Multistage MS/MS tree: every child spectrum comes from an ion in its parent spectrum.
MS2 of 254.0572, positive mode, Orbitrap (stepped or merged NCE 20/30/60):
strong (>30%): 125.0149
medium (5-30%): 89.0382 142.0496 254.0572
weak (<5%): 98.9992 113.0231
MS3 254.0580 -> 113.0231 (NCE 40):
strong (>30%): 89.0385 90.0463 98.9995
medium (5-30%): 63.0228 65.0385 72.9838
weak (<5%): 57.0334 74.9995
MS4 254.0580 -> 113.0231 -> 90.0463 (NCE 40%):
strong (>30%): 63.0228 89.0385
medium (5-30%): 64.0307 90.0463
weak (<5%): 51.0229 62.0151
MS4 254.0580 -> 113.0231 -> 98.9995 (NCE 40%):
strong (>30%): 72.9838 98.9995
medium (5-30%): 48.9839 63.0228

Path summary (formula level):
C12H13ClNO3+ -(C7H8ClN)-> C5H5O3+
Adduct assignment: [M+H]+
Chemical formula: C12H12ClNO3
Connectivity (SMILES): c1ccc(Cl)c(CN2CC(C(=O)O)CC2=O)c1
